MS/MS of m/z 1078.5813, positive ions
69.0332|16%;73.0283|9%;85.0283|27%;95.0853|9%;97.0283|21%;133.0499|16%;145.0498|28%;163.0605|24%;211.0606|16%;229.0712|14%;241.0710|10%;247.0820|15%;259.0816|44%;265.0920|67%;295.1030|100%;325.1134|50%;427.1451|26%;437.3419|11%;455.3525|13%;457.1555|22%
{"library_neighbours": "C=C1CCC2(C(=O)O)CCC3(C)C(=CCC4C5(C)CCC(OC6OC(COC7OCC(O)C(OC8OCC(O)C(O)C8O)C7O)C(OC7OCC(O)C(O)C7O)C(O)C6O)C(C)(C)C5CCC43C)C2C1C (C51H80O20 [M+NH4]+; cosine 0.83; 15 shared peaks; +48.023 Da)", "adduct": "[M+NH4]+", "neutral_mass": "1060.5454", "formula": "C52H84O22", "smiles": "CC1(C)CCC2(C(=O)O)C(O)CC3(C)C(=CCC4C5(C)CCC(OC6OC(COC7OCC(O)C(O)C7OC7OCC(O)C(O)C7O)C(O)C(O)C6OC6OC(CO)C(O)C(O)C6O)C(C)(C)C5CCC43C)C2C1", "reported_from": "Pithecellobium dulce, Albizia inundata", "instrument": "Orbitrap ID-X", "collision_energy": "merged NCE 15/20/60"}
